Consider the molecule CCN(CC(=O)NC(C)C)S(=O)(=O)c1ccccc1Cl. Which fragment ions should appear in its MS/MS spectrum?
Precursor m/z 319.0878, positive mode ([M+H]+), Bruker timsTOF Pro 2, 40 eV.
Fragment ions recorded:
- low abundance: 75.0232
- less abundant: 139.0062 232.0195
- abundant: 111.0001 174.9622
